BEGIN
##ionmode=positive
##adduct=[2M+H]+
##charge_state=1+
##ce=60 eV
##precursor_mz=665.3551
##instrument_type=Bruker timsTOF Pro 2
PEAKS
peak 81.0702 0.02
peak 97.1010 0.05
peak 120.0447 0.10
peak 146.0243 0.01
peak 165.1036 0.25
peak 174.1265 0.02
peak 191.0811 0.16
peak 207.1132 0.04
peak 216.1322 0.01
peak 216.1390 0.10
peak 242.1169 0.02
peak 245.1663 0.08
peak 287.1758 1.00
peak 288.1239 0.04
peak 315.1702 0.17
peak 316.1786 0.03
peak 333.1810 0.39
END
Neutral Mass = 332.1736
Formula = C18H24N2O4
Smiles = O=C(CC1(C(=O)O)CCCCC1)Nc1ccc(C(=O)NCC)cc1
